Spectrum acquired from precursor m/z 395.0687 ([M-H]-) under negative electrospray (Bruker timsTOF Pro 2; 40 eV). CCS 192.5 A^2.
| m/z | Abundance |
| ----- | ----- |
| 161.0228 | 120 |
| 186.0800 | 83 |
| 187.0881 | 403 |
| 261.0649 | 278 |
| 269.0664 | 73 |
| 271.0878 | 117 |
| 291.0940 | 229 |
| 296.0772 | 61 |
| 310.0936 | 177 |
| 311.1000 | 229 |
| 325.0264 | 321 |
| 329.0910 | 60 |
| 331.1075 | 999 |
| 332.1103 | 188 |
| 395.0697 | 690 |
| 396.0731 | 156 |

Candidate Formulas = C18H15F3N2O3S (+1.1 ppm), C12H18ClFN6O4S (-5.8 ppm), C17H13N6O4P (+6.0 ppm); 223 CHNOPSFCl formulas within 10 ppm
Formula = C18H15F3N2O3S
Fragments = 187.0881 C11H11N2O-; 186.0800 C11H10N2O-
Smiles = Cc1nc(-c2cccc(NS(=O)(=O)c3ccc(C(F)(F)F)cc3)c2)oc1C
